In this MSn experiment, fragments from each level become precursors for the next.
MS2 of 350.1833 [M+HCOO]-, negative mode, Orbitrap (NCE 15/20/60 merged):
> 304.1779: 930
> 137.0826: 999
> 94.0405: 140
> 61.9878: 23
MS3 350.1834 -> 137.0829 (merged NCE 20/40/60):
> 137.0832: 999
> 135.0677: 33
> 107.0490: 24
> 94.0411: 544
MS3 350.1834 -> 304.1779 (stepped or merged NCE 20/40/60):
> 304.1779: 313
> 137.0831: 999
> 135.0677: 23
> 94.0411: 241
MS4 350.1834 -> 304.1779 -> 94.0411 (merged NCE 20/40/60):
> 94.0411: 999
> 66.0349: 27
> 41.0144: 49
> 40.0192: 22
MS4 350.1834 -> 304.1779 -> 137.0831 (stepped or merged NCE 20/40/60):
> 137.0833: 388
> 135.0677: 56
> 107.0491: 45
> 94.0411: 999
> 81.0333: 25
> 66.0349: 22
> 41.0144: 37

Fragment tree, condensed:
C16H24N5O4- -(C10H15NO4)-> C6H9N4-
C16H24N5O4- -(CH2O2)-> C15H22N5O2- -(C11H18N2O2)-> C4H4N3-
C16H24N5O4- -(CH2O2)-> C15H22N5O2- -(C9H13NO2)-> C6H9N4-
- Elemental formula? C15H23N5O2
- Molecular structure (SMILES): CC(=O)NC1(C(=O)N2CCC(c3ncn[nH]3)C2)CCCCC1
